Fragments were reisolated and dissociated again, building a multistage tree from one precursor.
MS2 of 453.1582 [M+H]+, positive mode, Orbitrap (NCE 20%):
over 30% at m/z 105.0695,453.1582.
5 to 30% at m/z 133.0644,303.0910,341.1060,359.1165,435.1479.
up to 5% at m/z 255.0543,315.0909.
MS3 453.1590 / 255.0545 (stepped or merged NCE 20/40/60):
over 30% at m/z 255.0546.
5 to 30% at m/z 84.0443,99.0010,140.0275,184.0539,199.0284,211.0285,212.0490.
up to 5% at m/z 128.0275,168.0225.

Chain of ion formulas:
C23H25N4O4S+, minus C14H14O gives C9H11N4O3S+
{"formula": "C23H24N4O4S", "smiles": "Cn1c(=O)[nH]c(=O)c2c1nc(SCCc1ccccc1)n2CC(O)COc1ccccc1"}
